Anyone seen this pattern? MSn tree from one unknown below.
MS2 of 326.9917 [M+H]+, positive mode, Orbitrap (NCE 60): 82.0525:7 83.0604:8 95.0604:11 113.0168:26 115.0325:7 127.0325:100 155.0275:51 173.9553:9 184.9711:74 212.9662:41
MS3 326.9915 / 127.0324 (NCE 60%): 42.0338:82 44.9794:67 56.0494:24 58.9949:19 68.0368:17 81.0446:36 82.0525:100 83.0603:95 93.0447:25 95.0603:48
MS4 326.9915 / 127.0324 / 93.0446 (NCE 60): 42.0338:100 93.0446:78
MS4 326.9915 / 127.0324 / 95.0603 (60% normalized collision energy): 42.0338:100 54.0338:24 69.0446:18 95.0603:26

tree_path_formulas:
C11H12BrN4OS+, minus C6H5BrN2O gives C5H7N2S+, minus H2S gives C5H5N2+
C11H12BrN4OS+, minus C6H5BrN2O gives C5H7N2S+, minus S gives C5H7N2+
1. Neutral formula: C11H11BrN4OS
2. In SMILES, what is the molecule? Cn1ccnc1SCC(=O)Nc1ccc(Br)cn1
3. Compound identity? N-(5-bromopyridin-2-yl)-2-[(1-methyl-1H-imidazol-2-yl)sulfanyl]acetamide
